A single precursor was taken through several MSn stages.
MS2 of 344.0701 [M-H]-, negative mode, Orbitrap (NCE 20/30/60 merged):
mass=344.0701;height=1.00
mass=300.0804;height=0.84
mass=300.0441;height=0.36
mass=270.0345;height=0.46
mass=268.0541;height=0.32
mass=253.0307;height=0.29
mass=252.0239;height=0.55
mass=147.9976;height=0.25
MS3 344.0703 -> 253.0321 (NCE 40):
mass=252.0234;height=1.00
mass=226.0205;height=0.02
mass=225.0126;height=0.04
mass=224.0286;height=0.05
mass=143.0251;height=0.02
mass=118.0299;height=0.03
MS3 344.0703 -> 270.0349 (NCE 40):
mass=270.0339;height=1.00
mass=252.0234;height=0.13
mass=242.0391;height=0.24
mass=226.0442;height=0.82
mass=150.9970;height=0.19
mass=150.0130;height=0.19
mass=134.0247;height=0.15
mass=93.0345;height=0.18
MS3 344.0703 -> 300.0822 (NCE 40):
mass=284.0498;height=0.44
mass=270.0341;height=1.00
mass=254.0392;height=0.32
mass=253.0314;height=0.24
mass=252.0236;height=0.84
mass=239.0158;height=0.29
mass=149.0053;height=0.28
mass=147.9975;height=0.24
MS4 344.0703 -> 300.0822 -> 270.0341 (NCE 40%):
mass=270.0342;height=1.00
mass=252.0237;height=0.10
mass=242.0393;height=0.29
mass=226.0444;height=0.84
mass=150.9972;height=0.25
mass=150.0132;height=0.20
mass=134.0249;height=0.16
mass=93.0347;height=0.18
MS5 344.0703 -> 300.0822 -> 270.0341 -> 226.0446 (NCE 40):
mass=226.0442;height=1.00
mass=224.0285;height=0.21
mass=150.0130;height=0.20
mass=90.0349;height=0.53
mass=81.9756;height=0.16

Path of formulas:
C16H14N3O4S- -(C3H6O2)-> C13H8N3O2S-
C16H14N3O4S- -(CO2)-> C15H14N3O2S- -(C2H6)-> C13H8N3O2S- -(CO2)-> C12H8N3S-
Question: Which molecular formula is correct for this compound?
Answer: C16H15N3O4S
Question: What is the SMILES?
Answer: COc1ccc(CNc2ncnc3c(C(=O)O)csc23)c(OC)c1
